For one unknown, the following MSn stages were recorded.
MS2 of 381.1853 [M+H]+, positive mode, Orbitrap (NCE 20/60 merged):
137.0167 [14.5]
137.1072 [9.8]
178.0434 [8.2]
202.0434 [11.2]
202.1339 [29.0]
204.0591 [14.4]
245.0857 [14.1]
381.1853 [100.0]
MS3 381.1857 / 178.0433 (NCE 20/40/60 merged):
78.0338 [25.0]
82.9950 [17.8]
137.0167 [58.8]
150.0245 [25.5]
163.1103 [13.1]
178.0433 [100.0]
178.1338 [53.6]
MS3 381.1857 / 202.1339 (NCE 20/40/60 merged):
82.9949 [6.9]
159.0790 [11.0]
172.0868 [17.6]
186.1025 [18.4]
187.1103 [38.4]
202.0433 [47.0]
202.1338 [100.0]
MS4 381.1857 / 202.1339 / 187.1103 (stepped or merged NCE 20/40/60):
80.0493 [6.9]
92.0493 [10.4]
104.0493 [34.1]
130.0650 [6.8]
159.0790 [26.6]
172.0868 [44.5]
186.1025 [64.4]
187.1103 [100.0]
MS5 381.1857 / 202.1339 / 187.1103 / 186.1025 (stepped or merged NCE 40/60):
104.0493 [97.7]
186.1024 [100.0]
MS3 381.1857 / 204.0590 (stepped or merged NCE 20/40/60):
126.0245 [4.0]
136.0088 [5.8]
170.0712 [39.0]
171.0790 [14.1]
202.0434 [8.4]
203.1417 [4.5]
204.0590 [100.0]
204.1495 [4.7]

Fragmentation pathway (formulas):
C20H25N6S+, minus C12H17N3 gives C8H8N3S+
C20H25N6S+, minus C8H9N3S gives C12H16N3+, minus CH3 gives C11H13N3+, minus H gives C11H12N3+
C20H25N6S+, minus C10H15N3 gives C10H10N3S+
FORMULA: C20H24N6S
SMILES: c1(N2CC3CN(c4nc5cnccc5s4)CC3C2)ccc(C(C)(C)C)nn1
